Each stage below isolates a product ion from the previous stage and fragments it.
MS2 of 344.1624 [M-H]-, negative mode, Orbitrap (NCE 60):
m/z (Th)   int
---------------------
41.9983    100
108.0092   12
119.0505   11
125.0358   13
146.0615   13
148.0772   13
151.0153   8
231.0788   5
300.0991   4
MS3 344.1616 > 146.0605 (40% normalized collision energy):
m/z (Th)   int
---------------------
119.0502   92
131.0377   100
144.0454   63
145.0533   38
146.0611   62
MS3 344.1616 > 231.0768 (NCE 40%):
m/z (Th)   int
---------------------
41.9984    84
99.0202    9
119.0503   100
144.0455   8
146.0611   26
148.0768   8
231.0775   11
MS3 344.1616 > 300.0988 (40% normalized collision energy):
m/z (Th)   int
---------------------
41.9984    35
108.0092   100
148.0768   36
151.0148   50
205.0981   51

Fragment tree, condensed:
C18H22N3O4- -(C9H14N2O3)-> C9H8NO-
C18H22N3O4- -(C6H11NO)-> C12H11N2O3-
C18H22N3O4- -(C3H8)-> C15H14N3O4-
1. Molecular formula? C18H23N3O4
2. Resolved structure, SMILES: CCC1(CC)NC(=O)N(CC(=O)N2CCc3ccc(O)cc3C2)C1=O
